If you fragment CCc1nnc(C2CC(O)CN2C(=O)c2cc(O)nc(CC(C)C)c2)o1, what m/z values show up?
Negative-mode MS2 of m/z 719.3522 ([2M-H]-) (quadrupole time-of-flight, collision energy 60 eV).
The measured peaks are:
123.0564 | 21
150.0900 | 4
205.0947 | 6
205.0983 | 4
235.1090 | 98
241.0977 | 3
268.1099 | 11
286.1189 | 28
359.1725 | 100
CCS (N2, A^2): 267.8
